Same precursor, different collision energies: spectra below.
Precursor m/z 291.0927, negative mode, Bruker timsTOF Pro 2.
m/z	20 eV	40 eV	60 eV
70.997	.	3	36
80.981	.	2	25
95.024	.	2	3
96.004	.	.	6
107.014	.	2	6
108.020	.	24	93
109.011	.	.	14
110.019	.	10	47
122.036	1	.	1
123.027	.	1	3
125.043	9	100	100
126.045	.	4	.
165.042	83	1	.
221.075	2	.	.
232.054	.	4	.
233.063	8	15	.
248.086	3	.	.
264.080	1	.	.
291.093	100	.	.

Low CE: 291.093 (C13H15N4O2S-) most intense. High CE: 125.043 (C7H9S-) most intense.
Q: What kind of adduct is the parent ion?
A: [M-H]-
Q: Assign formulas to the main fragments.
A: 165.042 C6H5N4O2-, 125.043 C7H9S-, 110.019 C6H6S-, 109.011 C6H5S-, 108.020 C4H2N3O-
Q: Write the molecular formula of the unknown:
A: C13H16N4O2S
Q: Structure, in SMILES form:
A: CCc1sc(C(=O)Nc2cnn(CC(N)=O)c2)cc1C
